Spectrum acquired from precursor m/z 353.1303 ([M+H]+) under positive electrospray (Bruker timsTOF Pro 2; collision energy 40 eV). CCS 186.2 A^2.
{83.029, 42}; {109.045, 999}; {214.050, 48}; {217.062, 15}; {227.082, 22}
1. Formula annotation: C20H17FN2O3
2. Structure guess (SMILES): O=C(c1ccc2c(c1)C(=O)N(CC=C)C2=O)N(C)Cc1ccccc1F
